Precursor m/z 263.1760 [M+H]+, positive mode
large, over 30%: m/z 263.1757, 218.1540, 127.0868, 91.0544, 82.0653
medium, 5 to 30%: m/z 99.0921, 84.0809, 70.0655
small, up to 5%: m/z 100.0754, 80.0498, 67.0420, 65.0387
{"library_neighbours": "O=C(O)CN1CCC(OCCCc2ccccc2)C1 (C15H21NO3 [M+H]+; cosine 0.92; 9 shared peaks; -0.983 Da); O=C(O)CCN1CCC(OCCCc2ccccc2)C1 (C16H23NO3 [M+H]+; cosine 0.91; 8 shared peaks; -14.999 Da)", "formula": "C15H22N2O2", "fragments": "218.1540 C14H20NO+, 127.0868 C6H11N2O+, 99.0921 C5H11N2+, 91.0544 C7H7+, 84.0809 C5H10N+, 82.0653 C5H8N+, 70.0655 C4H8N+", "neutral_losses": "CH3NO (formamide (or NH3 + CO)) to 218.1540", "rdbe": "6", "smiles": "NC(=O)CN1CCC(OCCCc2ccccc2)C1", "instrument": "Bruker timsTOF Pro 2", "collision_energy": "stepped 20/40/60 eV", "ccs": "157.4"}
